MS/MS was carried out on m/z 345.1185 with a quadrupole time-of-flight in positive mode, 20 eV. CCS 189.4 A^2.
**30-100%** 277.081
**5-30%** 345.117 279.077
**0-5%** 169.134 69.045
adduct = [M+H]+
candidate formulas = C17H17FN4OS (+1.5 ppm), C21H22Cl2 (+4.0 ppm), C11H19F3N4O3S (-5.2 ppm); 80 CHNOPSFCl formulas within 10 ppm
formula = C17H17FN4OS
precursor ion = C17H18FN4OS+
fragments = 277.081 C14H14FN2OS+
groups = amide, benzene ring, imidazole, thiazole, aryl fluoride
smiles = Cc1nc(Cc2ccc(F)cc2)sc1C(=O)NCCn1ccnc1
